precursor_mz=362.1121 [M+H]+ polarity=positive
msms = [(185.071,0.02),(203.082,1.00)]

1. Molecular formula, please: C18H14F3N3O2
2. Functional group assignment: amide, benzene ring, pyrazole, aryl fluoride
3. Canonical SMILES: Cc1cc(C(=O)Nc2ccc(OC(F)F)c(F)c2)nn1-c1ccccc1
4. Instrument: Orbitrap ID-X
5. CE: NCE 20%
